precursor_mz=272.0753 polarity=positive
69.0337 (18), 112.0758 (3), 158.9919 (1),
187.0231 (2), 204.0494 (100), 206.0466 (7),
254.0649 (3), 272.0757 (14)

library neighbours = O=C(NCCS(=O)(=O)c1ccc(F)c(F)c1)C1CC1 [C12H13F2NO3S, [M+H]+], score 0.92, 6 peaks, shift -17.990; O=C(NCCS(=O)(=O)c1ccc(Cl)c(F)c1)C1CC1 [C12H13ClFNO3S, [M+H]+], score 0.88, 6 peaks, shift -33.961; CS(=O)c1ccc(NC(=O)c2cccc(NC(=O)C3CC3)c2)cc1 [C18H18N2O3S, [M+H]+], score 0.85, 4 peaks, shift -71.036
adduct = [M+H]+
candidate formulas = C12H14FNO3S (+0.7 ppm), C10H16F3NS2 (+1.5 ppm), C9H15F2NO4S (-3.5 ppm), C8H13F3N3O2P (-6.4 ppm), C7H17N3O4S2 (+7.3 ppm); 28 CHNOPSFCl formulas within 10 ppm
formula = C12H14FNO3S
rdbe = 6
smiles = O=C(NCCS(=O)(=O)c1ccccc1F)C1CC1
instrument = Bruker timsTOF Pro 2
collision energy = 20 eV
ccs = 154.1
